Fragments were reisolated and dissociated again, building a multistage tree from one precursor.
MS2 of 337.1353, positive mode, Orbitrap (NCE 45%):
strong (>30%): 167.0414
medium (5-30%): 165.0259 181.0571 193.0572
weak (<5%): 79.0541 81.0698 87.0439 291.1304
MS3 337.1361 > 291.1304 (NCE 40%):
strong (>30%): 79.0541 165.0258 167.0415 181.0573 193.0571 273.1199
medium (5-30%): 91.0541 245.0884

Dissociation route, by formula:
C17H19F2N2O3+ -(CH2O2)-> C16H17F2N2O+
Q: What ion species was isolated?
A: [M+H]+
Q: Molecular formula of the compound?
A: C17H18F2N2O3
Q: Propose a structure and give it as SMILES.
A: N#Cc1cc(F)c(N2CCC(C3CCC(C(=O)O)O3)CC2)c(F)c1
Q: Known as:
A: (2R,5S)-5-[1-(4-cyano-2,6-difluorophenyl)piperidin-4-yl]oxolane-2-carboxylic acid
